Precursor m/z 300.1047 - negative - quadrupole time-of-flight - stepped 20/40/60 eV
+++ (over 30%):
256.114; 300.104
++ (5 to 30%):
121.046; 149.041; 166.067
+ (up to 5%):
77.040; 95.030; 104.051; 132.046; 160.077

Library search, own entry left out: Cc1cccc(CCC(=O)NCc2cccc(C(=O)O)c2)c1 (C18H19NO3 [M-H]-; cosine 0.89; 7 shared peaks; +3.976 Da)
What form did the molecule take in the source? [M-H]-
Monoisotopic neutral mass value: 301.1114
Candidate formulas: C11H24ClNO4S (+1.7 ppm), C17H16FNO3 (+1.8 ppm), C9H21ClFN5OS (-6.5 ppm); 40 CHNOPSFCl formulas within 10 ppm
What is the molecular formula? C17H16FNO3
Deduce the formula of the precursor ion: C17H15FNO3-
Fragmentation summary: 256.114 C16H15FNO-, 166.067 C9H9FNO-, 149.041 C9H6FO-
Predicted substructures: carboxylic acid, amide, benzene ring, aryl fluoride
Can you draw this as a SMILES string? O=C(CCc1ccc(F)cc1)NCc1ccc(C(=O)O)cc1
